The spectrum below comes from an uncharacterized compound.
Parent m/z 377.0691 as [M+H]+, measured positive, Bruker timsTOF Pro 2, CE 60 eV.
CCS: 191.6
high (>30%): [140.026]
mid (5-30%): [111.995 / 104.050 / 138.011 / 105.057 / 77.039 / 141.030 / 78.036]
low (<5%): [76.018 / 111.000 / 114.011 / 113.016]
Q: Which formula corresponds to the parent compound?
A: C16H14Cl2N6O
Q: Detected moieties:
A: amide, benzene ring, pyridine, aryl chloride
Q: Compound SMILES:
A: CC(NC(=O)Cn1nnc(-c2ccc(Cl)cc2)n1)c1ccc(Cl)cn1
